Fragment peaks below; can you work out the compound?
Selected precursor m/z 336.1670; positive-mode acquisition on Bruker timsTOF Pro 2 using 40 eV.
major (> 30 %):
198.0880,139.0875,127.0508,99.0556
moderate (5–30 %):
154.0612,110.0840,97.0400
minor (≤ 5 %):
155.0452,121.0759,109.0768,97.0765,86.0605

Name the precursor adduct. [M+H]+
Composition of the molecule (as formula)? C15H21N5O4
Structure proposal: Cc1n[nH]c(C)c1C1COCCN1C(=O)CN1C(=O)CN(C)C1=O
